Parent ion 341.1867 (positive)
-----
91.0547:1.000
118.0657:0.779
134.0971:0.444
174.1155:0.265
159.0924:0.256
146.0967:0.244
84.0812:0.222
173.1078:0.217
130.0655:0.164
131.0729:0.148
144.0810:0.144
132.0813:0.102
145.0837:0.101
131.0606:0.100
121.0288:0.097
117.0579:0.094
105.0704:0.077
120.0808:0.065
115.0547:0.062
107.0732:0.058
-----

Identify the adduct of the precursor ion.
[M+H]+
Exact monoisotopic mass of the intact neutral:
340.1787
Formulas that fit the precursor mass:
C11H26FN6O3P (+1.8 ppm), C20H24N2O3 (+2.1 ppm), C12H29ClN6OS (-5.2 ppm), C18H23F3N2O (+9.3 ppm); 41 CHNOPSFCl formulas within 10 ppm
Molecular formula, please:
C20H24N2O3
Determine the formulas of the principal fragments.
174.1155 C11H14N2+, 159.0924 C10H11N2+, 134.0971 C9H12N+, 118.0657 C8H8N+, 91.0547 C7H7+
functional_groups:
carboxylic acid; tertiary amine; aniline nitrogen; benzene ring; piperazine
Output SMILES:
Cc1cccc(N2CCN(CCOc3ccccc3C(=O)O)CC2)c1
Which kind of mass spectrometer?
Bruker timsTOF Pro 2
Energy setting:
60 eV
CCS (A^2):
184.2
